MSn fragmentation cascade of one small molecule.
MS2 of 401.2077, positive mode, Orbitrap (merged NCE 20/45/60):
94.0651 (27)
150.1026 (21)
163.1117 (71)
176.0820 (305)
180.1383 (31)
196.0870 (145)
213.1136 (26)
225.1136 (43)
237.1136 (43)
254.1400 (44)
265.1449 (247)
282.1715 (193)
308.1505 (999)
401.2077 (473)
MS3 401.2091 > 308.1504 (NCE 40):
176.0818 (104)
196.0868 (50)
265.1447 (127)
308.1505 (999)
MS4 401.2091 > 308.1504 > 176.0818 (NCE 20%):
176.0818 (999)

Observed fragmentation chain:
C23H25N6O+ -(C6H7N)-> C17H18N5O+ -(C8H8N2)-> C9H10N3O+
1. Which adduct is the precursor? [M+H]+
2. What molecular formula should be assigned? C23H24N6O
3. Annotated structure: c1ccccc1NC(=O)N1CCC(Nc2nc(-c3cccnc3)nc3c2CCC3)C1
